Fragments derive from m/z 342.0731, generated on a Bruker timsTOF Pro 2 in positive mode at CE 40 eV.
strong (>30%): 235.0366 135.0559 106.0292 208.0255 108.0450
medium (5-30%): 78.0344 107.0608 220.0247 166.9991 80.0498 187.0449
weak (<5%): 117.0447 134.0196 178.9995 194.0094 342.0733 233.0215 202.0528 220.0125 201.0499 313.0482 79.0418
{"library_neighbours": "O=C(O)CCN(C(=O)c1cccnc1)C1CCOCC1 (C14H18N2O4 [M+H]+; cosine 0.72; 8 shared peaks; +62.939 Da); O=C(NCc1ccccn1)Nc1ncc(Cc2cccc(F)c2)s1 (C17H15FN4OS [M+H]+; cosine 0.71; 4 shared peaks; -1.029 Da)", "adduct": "[M+H]+", "candidate_formulas": "C17H15N3OS2 (+0.5 ppm), C17H7N7O2 (-0.9 ppm), C14H8FN7O3 (-4.2 ppm), C15H12N5O3P (-5.7 ppm), C14H16ClF4NS (+8.8 ppm); 97 CHNOPSFCl formulas within 10 ppm", "formula": "C17H15N3OS2", "fragments": "235.0366 C11H11N2S2+; 208.0255 C10H10NS2+; 135.0559 C7H7N2O+; 108.0450 C6H6NO+; 106.0292 C6H4NO+", "smiles": "Cc1nc(-c2cc3c(s2)CCN(C(=O)c2cccnc2)C3)cs1"}
